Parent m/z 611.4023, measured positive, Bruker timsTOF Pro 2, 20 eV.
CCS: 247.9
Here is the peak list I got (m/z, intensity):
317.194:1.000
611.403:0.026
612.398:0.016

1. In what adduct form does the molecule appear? [2M+Na]+
2. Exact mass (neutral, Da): 294.2056
3. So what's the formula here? C15H26N4O2
4. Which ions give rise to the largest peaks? 317.194 C15H26N4NaO2+
